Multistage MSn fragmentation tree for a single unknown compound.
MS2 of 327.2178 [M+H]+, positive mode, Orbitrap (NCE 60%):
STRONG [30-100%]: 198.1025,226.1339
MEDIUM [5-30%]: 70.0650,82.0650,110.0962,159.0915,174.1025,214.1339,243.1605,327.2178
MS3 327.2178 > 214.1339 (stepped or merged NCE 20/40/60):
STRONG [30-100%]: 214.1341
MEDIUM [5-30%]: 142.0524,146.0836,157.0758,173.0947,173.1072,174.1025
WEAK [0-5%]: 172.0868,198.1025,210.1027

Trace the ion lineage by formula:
C19H27N4O+ -(C6H11NO)-> C13H16N3+
{"formula": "C19H26N4O", "smiles": "n1c(C)cc(C)c2ccc(NC3CCN(C4CCOCC4)C3)nc12"}
